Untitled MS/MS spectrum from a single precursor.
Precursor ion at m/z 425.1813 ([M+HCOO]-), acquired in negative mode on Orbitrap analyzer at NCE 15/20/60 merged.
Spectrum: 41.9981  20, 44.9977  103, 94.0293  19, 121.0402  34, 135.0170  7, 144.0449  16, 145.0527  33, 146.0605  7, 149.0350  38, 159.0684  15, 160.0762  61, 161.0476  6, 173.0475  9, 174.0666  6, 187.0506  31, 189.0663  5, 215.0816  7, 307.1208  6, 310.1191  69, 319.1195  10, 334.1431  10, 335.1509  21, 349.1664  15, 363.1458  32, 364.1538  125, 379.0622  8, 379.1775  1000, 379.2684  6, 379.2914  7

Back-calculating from [M+HCOO]-, 425.1813 - 44.9982 yields a neutral mass of 380.1831 Da.
Filtering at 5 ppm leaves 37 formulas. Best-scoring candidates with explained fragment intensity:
C15H25N8O2P -1.9 ppm, 41%
C16H25ClN8O -2.3 ppm, 41%
C19H26F2N4S -4.0 ppm, 39%
C21H24N4O3 -4.6 ppm, 41%
Tie-break: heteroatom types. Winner C21H24N4O3 (-4.6 ppm, RDBE 12); runner-up C15H25N8O2P needs more element kinds.
Fragment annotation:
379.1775 C21H23N4O3-, loss of formic acid from the adduct (CH2O2)
363.1458 C20H19N4O3-, loss of C2H6O2
310.1191 C17H16N3O3-, loss of C5H9NO2
187.0506 C10H7N2O2-, loss of C12H18N2O3
160.0762 C10H10NO-, loss of C12H15N3O4
Cleaved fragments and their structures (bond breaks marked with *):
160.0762 *c1ccc2c(c1)NC(=O)C2(C)C
Spectrum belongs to 3,3-dimethyl-N-{[6-(morpholin-4-yl)pyridin-2-yl]methyl}-2-oxo-2,3-dihydro-1H-indole-6-carboxamide (C21H24N4O3); structure given as O=C1Nc2cc(C(=O)NCc3cccc(N4CCOCC4)n3)ccc2C1(C)C.
